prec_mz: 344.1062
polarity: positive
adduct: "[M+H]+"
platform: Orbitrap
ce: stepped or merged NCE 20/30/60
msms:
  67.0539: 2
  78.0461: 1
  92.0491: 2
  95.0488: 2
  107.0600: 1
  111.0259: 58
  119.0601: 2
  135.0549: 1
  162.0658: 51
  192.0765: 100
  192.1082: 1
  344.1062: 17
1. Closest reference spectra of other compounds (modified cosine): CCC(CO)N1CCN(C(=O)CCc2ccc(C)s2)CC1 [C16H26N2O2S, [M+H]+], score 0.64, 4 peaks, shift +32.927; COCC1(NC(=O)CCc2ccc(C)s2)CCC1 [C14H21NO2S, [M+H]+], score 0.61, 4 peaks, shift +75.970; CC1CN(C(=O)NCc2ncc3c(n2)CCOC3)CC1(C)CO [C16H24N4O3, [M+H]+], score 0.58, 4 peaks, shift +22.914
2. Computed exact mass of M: 343.0991
3. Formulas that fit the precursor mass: C17H17N3O3S (-0.4 ppm), C13H21F3NO2PS (+1.9 ppm), C12H20F2NO6P (-2.1 ppm), C13H20ClF2NO5 (-2.6 ppm); 38 CHNOPSFCl formulas within 5 ppm
4. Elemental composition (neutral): C17H17N3O3S
5. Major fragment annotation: 192.0765 C9H10N3O2+, 162.0658 C8H8N3O+, 111.0259 C6H7S+
6. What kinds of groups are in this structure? pyridine; thiophene
7. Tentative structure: Cc1ccc(CCc2nc(-c3cc4c([nH]c3=O)CCOC4)no2)s1
